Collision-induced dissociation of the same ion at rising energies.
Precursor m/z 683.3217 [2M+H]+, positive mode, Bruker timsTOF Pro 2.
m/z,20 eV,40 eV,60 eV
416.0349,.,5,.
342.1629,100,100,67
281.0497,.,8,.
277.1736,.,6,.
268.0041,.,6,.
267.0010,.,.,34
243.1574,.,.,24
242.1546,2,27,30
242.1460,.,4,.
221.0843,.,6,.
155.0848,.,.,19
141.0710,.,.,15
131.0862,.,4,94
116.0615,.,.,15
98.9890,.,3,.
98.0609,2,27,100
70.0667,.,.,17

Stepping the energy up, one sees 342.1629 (C19H24N3OS+) lose its lead to 98.0609 (C5H8NO+).
fragments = 342.1629 C19H24N3OS+, 242.1546 C16H20NO+, 141.0710 C11H9+, 131.0862 C10H11+, 116.0615 C9H8+, 98.0609 C5H8NO+, 70.0667 C4H8N+
formula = C19H23N3OS
smiles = Cc1nnsc1C(=O)N1CCCC1CC1CCCc2ccccc21
